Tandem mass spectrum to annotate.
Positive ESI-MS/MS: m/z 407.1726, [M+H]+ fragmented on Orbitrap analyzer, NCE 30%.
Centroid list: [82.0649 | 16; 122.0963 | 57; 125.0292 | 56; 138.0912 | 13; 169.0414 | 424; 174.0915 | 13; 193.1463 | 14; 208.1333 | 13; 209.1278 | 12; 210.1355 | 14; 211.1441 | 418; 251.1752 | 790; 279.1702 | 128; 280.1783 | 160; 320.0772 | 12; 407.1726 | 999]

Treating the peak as [M+H]+ leaves a neutral of 407.1726 - 1.0073 = 406.1653 Da.
Taking C21H27ClN2O4 from the 69 candidates at 5 ppm (-1.5 ppm error, RDBE 9).
Main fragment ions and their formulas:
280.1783 C15H24N2O3+, loss of C6H4ClO
279.1702 C15H23N2O3+, loss of C6H5ClO
251.1752 C14H23N2O2+, loss of C7H5ClO2
211.1441 C11H19N2O2+, loss of C10H9ClO2
169.0414 C9H10ClO+, loss of C12H18N2O3
122.0963 C8H12N+, loss of C13H16ClNO4
Parts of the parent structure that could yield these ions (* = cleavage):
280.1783 *C(C)(C)C(=O)N1C2CCC1CC1(C2)CN(C)C(=O)CO1
279.1702 *C(C)(C)C(=O)N1C2CCC1CC1(C2)CN(C)C(=O)CO1
211.1441 *N1C2CCC1CC1(C2)CN(C)C(=O)CO1
169.0414 *C(C)(C)Oc1ccc(Cl)cc1
Annotation: C1N(C)C(=O)COC12CC1CCC(C2)N1C(=O)C(C)(C)Oc1ccc(Cl)cc1, C21H27ClN2O4
Stereochemistry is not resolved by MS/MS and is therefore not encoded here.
